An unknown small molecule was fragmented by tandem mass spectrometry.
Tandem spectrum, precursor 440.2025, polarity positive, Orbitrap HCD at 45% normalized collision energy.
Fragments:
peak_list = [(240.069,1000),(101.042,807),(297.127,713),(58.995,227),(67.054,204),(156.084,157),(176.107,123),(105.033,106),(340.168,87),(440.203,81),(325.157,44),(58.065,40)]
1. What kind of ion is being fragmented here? [M+H]+
2. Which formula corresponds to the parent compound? C21H33N3O3S2
3. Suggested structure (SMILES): CCN(CC)S(=O)(=O)c1ccc(C(=O)N2CCCN(C3CCSCC3)CC2)cc1
